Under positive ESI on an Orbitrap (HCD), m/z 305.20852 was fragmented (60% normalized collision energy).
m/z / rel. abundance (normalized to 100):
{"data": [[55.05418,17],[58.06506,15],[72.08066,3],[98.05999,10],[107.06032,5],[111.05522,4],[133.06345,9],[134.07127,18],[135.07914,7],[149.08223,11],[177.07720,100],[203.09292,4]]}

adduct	[M+H]+
formula	C15H24N6O
smiles	CN1CCN(c2nccc(CNC(=O)N3CCCC3)n2)CC1
